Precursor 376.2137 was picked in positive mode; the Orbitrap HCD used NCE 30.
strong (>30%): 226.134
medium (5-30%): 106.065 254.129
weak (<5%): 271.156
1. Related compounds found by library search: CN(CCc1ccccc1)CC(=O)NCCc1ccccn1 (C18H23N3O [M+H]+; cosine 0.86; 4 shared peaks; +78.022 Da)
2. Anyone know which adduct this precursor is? [M+H]+
3. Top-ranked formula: C22H25N5O
4. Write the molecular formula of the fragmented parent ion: C22H26N5O+
5. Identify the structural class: Organic acids and derivatives > Carboxylic acids and derivatives > Amino acids, peptides, and analogues
6. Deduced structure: c1ccccc1CC(Nc1nc(C)cc(C)n1)C(=O)NCCc1ccncc1
